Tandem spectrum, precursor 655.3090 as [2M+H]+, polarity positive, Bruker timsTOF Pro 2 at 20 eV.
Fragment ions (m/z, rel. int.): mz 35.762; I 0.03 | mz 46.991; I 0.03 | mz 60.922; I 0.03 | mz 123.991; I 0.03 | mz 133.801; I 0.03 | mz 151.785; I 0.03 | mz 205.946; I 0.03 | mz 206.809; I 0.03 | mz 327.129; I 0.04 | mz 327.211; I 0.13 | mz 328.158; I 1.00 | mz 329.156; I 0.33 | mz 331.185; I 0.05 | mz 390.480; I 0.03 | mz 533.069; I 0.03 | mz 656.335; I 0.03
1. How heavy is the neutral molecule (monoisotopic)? 327.1504
2. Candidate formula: C16H25NO4S
3. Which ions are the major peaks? 328.158 C16H26NO4S+
